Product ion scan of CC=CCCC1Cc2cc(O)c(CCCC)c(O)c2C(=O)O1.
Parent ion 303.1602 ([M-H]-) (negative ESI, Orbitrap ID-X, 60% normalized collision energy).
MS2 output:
m/z | RelativeIntensity | ion
41.0029 | 12.7 | C2HO-
97.0657 | 13.5 | C6H9O-
117.0708 | 4.7 | C9H9-
119.0502 | 6.5 | C8H7O-
119.0866 | 16.3 | C9H11-
133.0659 | 8.8 | C9H9O-
143.0504 | 7.6 | C10H7O-
147.0457 | 4.1 | C9H7O2-
159.0454 | 4.4 | C10H7O2-
161.0610 | 100.0 | C10H9O2-
161.0972 | 10.2 | C11H13O-
175.0766 | 18.9 | C11H11O2-
177.0922 | 14.8 | C11H13O2-
187.0403 | 10.8 | C11H7O3-
189.0920 | 6.0 | C12H13O2-
191.1077 | 4.1 | C12H15O2-
201.0557 | 16.5 | C12H9O3-
203.1080 | 6.1 | C13H15O2-
205.0505 | 23.7 | C11H9O4-
205.0866 | 5.3 | C12H13O3-
